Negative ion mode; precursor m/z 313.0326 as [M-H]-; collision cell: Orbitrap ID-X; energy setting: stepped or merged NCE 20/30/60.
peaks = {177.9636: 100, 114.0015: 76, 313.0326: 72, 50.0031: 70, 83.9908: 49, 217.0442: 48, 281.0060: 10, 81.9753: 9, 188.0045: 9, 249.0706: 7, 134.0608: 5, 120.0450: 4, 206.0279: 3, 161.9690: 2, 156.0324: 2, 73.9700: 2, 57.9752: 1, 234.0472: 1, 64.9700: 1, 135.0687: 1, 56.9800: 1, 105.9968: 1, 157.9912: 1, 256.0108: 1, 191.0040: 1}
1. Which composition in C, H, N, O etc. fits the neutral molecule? C12H14N2O4S2
2. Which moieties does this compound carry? phenol, methoxy, aniline nitrogen, sulfonamide, benzene ring
3. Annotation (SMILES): CCN(c1cccc(O)c1)S(=O)(=O)c1csnc1OC
